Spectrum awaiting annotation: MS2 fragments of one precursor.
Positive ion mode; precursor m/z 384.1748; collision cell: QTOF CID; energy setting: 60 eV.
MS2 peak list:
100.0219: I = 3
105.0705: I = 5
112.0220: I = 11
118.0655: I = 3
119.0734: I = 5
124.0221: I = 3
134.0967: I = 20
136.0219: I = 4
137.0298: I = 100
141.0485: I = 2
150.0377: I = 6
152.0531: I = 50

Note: [M+H]+ assumed; M = 384.1748 - 1.0073 = 383.1675 Da.
Got 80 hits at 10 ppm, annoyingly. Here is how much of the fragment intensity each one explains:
C14H25N9S2 +0.2 ppm, 100%
C21H25N3O2S +2.0 ppm, 100%
C16H26ClN7S +4.3 ppm, 100%
No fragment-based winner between C21H25N3O2S and C14H25N9S2; C21H25N3O2S is assigned (+2.0 ppm, RDBE 11).
Explaining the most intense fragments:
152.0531 C8H10NS+, loss of C13H16N2O2
150.0377 C8H8NS+, loss of C13H18N2O2
137.0298 C7H7NS+, loss of C14H19N2O2
134.0967 C9H12N+, loss of C12H14N2O2S
112.0220 C5H6NS+, loss of C16H20N2O2
Substructure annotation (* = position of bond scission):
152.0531 *C1(c2nc(C)cs2)CCC1
150.0377 *C1(c2nc(C)cs2)CCC1
137.0298 *c1csc(C2(*)CCC2)n1
134.0967 *CN(*)c1cccc(C)c1C
The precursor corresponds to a C21H25N3O2S species with structure Cc1csc(C2(NC(=O)C3CC(=O)N(c4cccc(C)c4C)C3)CCC2)n1.
